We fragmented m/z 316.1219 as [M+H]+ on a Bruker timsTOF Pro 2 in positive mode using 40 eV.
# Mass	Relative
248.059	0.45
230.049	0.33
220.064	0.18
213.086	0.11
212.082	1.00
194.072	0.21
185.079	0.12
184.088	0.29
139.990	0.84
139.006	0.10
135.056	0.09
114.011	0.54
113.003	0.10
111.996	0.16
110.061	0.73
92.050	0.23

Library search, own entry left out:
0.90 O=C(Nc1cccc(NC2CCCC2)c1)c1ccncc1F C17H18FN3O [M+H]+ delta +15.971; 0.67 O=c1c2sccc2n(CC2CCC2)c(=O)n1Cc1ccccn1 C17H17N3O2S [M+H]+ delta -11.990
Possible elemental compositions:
C17H18ClN3O (+2.5 ppm), C16H23Cl2NO (-3.3 ppm), C12H15F6N3 (-7.6 ppm), C13H22N3O2PS (-7.7 ppm); 42 CHNOPSFCl formulas within 10 ppm
Proposed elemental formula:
C17H18ClN3O
Double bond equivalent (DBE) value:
10
Please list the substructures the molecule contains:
amide, aniline nitrogen, benzene ring, pyridine, aryl chloride
Write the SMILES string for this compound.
O=C(Nc1cccc(NC2CCCC2)c1)c1ccncc1Cl
